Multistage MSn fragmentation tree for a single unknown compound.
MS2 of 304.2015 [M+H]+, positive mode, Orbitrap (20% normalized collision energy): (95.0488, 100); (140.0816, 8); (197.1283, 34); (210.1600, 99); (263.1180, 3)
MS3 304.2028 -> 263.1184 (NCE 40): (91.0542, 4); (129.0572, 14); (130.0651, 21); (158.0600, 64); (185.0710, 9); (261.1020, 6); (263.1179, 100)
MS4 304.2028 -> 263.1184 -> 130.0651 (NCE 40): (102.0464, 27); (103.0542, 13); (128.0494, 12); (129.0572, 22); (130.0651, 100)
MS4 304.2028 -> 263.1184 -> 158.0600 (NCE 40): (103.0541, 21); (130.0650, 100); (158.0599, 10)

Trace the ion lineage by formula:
C17H26N3O2+ -(H11NO)-> C17H15N2O+
formula: C17H25N3O2
smiles: CCC(CC)n1nc(C(=O)N(C)Cc2ccc(C)o2)cc1C
